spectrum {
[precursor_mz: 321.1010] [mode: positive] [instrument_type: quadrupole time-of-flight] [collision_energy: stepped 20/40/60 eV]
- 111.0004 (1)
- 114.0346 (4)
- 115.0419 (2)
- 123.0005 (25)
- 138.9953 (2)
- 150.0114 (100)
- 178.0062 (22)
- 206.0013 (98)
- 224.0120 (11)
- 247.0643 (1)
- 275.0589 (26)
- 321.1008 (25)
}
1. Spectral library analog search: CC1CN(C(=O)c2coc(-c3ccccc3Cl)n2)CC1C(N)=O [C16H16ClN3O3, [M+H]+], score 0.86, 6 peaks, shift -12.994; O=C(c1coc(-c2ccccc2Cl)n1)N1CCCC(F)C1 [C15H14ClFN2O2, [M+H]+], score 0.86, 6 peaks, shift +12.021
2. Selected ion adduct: [M+H]+
3. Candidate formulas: C16H17ClN2O3 (+3.0 ppm), C11H17FN4O4S (-5.4 ppm), C10H12N10OS (+6.6 ppm), C8H22FN4O2PS2 (+9.8 ppm); 75 CHNOPSFCl formulas within 10 ppm
4. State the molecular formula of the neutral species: C16H17ClN2O3
5. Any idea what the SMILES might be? CCOC1(C)CN(C(=O)c2coc(-c3ccccc3Cl)n2)C1
